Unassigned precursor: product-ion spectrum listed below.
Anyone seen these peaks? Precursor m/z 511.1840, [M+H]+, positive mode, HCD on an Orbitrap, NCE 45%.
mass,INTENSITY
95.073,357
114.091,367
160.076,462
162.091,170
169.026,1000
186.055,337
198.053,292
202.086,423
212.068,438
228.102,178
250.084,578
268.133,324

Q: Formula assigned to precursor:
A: C28H26F3N2O4+
Q: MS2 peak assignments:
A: 250.084 C14H11F3N+; 169.026 C9H4F3+; 160.076 C10H10NO+
Q: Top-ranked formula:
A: C28H25F3N2O4
Q: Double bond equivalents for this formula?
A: 16
Q: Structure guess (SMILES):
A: C1(CCC(=O)c2ccnc3ccc(OC)cc23)CCN(CC#Cc2cc(F)cc(F)c2F)CC1C(=O)O
